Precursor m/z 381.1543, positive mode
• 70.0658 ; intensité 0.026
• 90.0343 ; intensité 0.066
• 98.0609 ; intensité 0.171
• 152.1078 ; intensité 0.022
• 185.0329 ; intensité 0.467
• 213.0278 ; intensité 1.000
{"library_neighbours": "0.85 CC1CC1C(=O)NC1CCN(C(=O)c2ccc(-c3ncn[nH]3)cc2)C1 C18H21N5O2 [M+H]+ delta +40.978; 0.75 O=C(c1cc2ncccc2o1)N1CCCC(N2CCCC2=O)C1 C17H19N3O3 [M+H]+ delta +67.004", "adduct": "[M+H]+", "formula": "C18H19F3N4O2", "smiles": "c1cccn2c(C(=O)N3CCC(CN4CCCC4=O)C3)c(C(F)(F)F)nc12", "instrument": "Bruker timsTOF Pro 2", "collision_energy": "60 eV", "ccs": "176.4"}
